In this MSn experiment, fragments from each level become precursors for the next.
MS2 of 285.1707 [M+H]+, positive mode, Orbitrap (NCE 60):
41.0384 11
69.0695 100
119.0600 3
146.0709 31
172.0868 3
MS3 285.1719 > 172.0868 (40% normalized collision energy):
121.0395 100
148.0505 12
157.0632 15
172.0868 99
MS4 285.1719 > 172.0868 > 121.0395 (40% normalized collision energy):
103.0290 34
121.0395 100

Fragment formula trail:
C16H21N4O+ -(C6H11NO)-> C10H10N3+
{"formula": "C16H20N4O", "smiles": "N#Cc1cccc(N2CCN(C(=O)C3CCCC3)CC2)n1"}
